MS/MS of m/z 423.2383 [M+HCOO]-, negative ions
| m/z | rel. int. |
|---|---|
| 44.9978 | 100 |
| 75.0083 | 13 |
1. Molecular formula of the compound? C22H34O5
2. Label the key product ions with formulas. 75.0083 C2H3O3-, 44.9978 CHO2-
3. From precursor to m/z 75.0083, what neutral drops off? C21H32O4
4. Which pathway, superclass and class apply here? Terpenoids > Diterpenoids
5. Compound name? Pleuromutilin
6. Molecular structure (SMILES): C1(C)(C=C)CC(OC(=O)CO)C2(C)C(C)CCC3(CCC(=O)C32)C(C)C1O
7. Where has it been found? Omphalina mutila
8. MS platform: Orbitrap ID-X
9. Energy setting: NCE 20%
